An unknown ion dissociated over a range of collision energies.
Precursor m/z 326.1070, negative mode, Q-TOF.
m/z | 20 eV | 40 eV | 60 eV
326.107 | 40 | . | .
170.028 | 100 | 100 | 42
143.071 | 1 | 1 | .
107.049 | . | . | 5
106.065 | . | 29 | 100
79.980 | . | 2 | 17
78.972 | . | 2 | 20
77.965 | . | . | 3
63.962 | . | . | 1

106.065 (C7H8N-) becomes the base peak at high energy, while 170.028 (C7H8NO2S-) holds that role at low energy.
How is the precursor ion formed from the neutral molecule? [M-H]-. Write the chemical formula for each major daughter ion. 170.028 C7H8NO2S-, 106.065 C7H8N-, 79.980 H2NO2S-, 78.972 HNO2S-. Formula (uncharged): C15H21NO5S. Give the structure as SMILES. c1cc(C)cc(S(=O)(=O)NCC(C(=O)O)C2CCOCC2)c1.
